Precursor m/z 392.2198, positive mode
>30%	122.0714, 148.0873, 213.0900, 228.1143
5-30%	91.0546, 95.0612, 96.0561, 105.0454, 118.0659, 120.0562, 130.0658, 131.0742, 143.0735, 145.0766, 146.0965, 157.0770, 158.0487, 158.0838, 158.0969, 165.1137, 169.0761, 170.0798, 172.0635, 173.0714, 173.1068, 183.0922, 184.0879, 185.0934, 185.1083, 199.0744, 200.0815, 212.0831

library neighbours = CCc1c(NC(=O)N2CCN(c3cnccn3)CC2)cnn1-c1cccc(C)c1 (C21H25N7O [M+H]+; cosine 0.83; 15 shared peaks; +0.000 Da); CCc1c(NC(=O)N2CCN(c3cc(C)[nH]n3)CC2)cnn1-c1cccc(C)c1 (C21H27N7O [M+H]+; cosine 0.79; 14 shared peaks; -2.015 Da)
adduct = [M+H]+
candidate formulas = C21H25N7O (+1.2 ppm), C14H31F2N3O7 (-1.2 ppm), C20H30ClN5O (-3.5 ppm), C15H27F2N7O3 (-4.7 ppm), C11H28F3N9OS (+9.1 ppm); 57 CHNOPSFCl formulas within 10 ppm
formula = C21H25N7O
smiles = CCc1c(NC(=O)N2CCN(c3cccnn3)CC2)cnn1-c1cccc(C)c1
name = N-[5-ethyl-1-(3-methylphenyl)-1H-pyrazol-4-yl]-4-(pyridazin-3-yl)piperazine-1-carboxamide
instrument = Bruker timsTOF Pro 2
collision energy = 60 eV
ccs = 191.9
